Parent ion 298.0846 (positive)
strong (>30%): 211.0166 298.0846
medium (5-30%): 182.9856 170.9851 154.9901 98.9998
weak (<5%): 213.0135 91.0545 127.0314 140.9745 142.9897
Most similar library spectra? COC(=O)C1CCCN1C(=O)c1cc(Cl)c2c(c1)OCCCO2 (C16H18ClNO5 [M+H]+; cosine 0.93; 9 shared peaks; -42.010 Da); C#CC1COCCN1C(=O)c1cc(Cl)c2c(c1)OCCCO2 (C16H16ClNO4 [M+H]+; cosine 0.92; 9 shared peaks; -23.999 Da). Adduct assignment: [M+H]+. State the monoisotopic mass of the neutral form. 297.0768. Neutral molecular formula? C14H16ClNO4. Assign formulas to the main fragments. 211.0166 C10H8ClO3+, 182.9856 C8H4ClO3+, 170.9851 C7H4ClO3+, 154.9901 C7H4ClO2+, 98.9998 C5H4Cl+. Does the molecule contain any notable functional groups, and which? amide; alcohol; benzene ring; aryl chloride. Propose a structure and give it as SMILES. O=C(c1cc(Cl)c2c(c1)OCCCO2)N1CCC1CO. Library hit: [1-(9-chloro-3,4-dihydro-2H-1,5-benzodioxepine-7-carbonyl)azetidin-2-yl]methanol. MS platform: Bruker timsTOF Pro 2. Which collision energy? stepped 20/40/60 eV. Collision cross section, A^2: 168.6.
